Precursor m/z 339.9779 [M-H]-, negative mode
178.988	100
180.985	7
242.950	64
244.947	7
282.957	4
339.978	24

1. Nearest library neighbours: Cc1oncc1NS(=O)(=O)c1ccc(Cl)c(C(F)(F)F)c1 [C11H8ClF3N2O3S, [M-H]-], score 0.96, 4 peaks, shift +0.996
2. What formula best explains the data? C10H7ClF3N3O3S
3. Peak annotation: 242.950 C7H3ClF3O2S-, 178.988 C7H3ClF3-
4. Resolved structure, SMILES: c1(C(F)(F)F)cc(Cl)ccc1S(=O)(=O)Nc1noc(C)n1
5. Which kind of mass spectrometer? Bruker timsTOF Pro 2
6. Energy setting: 20/40/60 eV combined
7. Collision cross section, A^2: 163.4
